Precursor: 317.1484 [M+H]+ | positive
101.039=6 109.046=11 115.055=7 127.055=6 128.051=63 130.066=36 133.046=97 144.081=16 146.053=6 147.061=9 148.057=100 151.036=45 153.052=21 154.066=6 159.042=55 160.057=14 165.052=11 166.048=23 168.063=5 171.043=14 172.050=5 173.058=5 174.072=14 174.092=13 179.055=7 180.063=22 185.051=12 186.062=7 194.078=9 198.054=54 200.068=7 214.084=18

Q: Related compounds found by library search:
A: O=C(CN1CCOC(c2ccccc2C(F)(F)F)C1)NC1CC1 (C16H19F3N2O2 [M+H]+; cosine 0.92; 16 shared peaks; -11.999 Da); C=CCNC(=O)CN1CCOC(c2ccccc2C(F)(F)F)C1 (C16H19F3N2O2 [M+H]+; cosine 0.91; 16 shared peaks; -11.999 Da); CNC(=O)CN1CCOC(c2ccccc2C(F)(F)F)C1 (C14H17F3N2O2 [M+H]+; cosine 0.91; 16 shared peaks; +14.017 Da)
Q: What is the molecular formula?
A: C15H19F3N2O2
Q: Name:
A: N-ethyl-2-{2-[2-(trifluoromethyl)phenyl]morpholin-4-yl}acetamide
Q: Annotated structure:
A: CCNC(=O)CN1CCOC(c2ccccc2C(F)(F)F)C1
Q: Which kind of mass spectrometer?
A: Bruker timsTOF Pro 2
Q: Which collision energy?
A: 60 eV
